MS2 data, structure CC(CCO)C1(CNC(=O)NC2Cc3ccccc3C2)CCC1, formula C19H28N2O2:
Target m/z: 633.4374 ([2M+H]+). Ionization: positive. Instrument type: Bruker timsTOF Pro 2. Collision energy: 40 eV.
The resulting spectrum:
big peaks (> 30 %)	134.0962 [C9H12N+],317.2220 [C19H29N2O2+],158.1545 [C9H20NO+]
mid-size peaks (5–30 %)	123.1168 [C9H15+],81.0688 [C6H9+]
small peaks (≤ 5 %)	177.1018 [C10H13N2O+],117.0694 [C9H9+],135.1046 [C9H13N+],97.1012 [C7H13+]
CCS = 261.5
